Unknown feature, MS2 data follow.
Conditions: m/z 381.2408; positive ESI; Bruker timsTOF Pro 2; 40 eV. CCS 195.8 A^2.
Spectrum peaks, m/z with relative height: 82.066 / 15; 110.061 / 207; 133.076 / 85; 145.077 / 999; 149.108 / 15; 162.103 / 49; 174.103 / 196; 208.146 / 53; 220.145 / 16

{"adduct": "[M+H]+", "formula": "C21H28N6O", "smiles": "Cc1nn(C)c(C)c1C1C(CNCc2nc3ccccc3n2C)CC(=O)N1C"}
